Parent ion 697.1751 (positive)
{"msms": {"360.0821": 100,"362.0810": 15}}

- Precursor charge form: [2M+Na]+
- Assigned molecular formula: C15H19N3O2S2
- Which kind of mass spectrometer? Bruker timsTOF Pro 2
- Collision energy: 20/40/60 eV combined
- CCS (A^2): 272.1
